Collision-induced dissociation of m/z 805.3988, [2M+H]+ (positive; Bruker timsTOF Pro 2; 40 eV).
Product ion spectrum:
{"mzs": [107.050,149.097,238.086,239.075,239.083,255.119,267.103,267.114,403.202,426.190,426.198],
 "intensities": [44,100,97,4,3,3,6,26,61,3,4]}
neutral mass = 402.1943
precursor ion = C50H53N4O6+
fragments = 403.202 C25H27N2O3+; 267.114 C16H15N2O2+; 238.086 C15H12NO2+; 149.097 C10H13O+; 107.050 C7H7O+
diagnostic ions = 107.050 = hydroxybenzyl
formula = C25H26N2O3
rdbe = 14
groups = amide, benzene ring
smiles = Cc1ccc(C(=O)NCc2ccc(OC(C)C)cc2)cc1NC(=O)c1ccccc1
